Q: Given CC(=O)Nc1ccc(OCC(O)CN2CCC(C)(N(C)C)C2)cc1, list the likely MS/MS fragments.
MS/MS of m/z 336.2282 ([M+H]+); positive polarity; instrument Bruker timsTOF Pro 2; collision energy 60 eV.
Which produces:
strong (>30%): 82.066 95.062
medium (5-30%): 77.039 93.058 94.065 96.081 97.089 98.097 99.068 108.045 108.081 122.060 124.050 124.112
weak (<5%): 80.050 84.081
